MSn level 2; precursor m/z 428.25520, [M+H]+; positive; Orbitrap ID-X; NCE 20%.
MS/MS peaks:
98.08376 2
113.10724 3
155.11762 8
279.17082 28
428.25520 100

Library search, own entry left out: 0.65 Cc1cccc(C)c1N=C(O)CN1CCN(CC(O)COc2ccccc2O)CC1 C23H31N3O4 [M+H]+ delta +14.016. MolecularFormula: C24H33N3O4. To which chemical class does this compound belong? Phenol ethers / Anisoles. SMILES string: COc1ccccc1OCC(O)CN1CCN(CC(=O)Nc2c(C)cccc2C)CC1. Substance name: ranolazine.
